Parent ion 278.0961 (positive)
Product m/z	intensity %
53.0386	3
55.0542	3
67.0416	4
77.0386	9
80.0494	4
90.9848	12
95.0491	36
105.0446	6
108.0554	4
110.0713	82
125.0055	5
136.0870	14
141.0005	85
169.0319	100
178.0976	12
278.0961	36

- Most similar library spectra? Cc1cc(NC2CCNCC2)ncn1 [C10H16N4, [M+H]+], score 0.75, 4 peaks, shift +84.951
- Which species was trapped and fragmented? [M+H]+
- Neutral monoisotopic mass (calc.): 277.0885
- Based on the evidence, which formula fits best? C13H15N3O2S
- Annotate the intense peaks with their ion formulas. 169.0319 C8H9O2S+; 141.0005 C6H5O2S+; 136.0870 C7H10N3+; 110.0713 C5H8N3+; 90.9848 C2H3O2S+
- Marker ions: 77.0386 = phenyl
- Which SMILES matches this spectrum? O=S(=O)(CCn1cc(C2CC2)nn1)c1ccccc1
- Instrument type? Orbitrap ID-X
- Collision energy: NCE 30
